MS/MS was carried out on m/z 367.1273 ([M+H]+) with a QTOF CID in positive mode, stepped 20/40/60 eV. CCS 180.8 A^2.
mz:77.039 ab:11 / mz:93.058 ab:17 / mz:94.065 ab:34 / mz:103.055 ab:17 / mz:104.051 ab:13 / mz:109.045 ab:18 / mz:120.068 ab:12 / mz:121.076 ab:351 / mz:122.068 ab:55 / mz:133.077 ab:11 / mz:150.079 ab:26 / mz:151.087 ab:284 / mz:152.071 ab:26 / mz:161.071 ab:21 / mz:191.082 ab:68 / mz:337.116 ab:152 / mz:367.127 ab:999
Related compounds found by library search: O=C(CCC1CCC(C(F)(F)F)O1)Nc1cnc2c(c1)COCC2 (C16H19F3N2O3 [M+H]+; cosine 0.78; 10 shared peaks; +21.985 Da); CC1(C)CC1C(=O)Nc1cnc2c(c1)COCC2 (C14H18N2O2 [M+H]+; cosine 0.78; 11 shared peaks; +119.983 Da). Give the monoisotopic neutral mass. 366.1191. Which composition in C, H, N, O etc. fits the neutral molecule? C18H17F3N2O3. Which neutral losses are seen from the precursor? CH2O (formaldehyde) to 337.116. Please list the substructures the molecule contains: amide; benzene ring; pyridine; trifluoromethyl. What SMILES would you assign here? O=C(CCc1ccccc1OC(F)(F)F)Nc1cnc2c(c1)COCC2.
